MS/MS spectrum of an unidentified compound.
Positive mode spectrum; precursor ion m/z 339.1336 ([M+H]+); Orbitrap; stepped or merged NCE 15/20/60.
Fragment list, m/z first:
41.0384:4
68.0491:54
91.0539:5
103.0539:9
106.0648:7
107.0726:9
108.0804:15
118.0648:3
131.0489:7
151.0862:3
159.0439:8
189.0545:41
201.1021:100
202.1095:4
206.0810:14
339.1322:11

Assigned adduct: [M+H]+. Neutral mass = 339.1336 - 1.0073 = 338.1263 Da.
How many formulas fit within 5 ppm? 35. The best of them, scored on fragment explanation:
C19H18N2O4 -1.0 ppm, 100%
C14H19ClN6O2 +1.5 ppm, 100%
C13H19N6O3P +2.1 ppm, 100%
Result: C19H18N2O4 (-1.0 ppm, RDBE 12). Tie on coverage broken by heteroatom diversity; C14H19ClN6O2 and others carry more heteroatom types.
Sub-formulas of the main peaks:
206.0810 C11H12NO3+, loss of C8H7NO
201.1021 C12H13N2O+, loss of C7H6O3
189.0545 C11H9O3+, loss of C8H10N2O
159.0439 C10H7O2+, loss of C9H12N2O2
131.0489 C9H7O+, loss of C10H12N2O3
108.0804 C7H10N+, loss of C12H9NO4
107.0726 C7H9N+, loss of C12H10NO4
103.0539 C8H7+, loss of C11H12N2O4
68.0491 C4H6N+, loss of C15H13NO4
Formula C19H18N2O4 - structure Cc1ccccc1NC(=O)NCC#CCOc1ccc2c(c1)OCO2.
